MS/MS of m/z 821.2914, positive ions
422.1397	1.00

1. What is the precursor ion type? [2M+Na]+
2. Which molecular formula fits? C20H19F2N5O2
3. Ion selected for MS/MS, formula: C40H38F4N10NaO4+
4. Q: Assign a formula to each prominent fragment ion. 422.1397 C20H19F2N5NaO2+
5. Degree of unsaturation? 13
6. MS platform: Bruker timsTOF Pro 2
7. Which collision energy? 40 eV
8. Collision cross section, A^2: 277.3
